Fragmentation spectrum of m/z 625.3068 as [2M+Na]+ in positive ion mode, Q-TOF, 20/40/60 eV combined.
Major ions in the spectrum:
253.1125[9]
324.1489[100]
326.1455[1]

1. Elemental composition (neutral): C17H20FN3O
